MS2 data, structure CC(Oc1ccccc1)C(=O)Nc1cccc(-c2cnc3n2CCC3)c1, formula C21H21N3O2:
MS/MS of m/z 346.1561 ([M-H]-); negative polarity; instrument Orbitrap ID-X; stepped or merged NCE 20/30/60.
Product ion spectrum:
93.034 : 100 C6H5O-
198.103 : 3 C12H12N3-
199.087 : 20
246.103 : 6 C16H12N3-
248.119 : 4 C16H14N3-
252.113 : 6 C15H14N3O-
272.119 : 3 C18H14N3-
274.134 : 86 C18H16N3-
346.155 : 41 C21H20N3O2-
